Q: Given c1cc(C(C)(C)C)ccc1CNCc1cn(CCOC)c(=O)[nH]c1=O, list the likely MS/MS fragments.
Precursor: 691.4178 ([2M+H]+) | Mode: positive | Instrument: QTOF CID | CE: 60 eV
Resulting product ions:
# m/z (Th),rel. int.,ion
105.0691,4,
140.0726,3,
147.1186,45,C11H15+
153.0666,5,C7H9N2O2+
183.0773,100,C8H11N2O3+
184.0740,11,
CCS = 263.5
